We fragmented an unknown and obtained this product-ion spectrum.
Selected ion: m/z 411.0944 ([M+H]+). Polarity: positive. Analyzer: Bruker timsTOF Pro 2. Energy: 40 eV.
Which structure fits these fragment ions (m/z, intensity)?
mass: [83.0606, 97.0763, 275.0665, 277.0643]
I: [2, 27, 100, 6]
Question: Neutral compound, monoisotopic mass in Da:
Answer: 410.0860
Question: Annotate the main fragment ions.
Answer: 275.0665 C11H13F2N2O2S+, 97.0763 C5H9N2+
Question: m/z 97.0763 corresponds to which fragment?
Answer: C5H9N2+
Question: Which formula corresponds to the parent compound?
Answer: C17H16F2N4O4S
Question: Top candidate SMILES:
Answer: O=S(=O)(c1cc(F)ccc1F)N1CCN(Cc2nc(-c3ccco3)no2)CC1
